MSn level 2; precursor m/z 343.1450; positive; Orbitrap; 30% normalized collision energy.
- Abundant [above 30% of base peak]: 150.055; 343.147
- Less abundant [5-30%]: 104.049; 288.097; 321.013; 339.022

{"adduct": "[M+Na]+", "formula": "C17H24N2O2S", "smiles": "CCCCN(CCCC)S(=O)(=O)c1cccc2cccnc12", "name": "N,N-dibutyl-8-quinolinesulfonamide"}
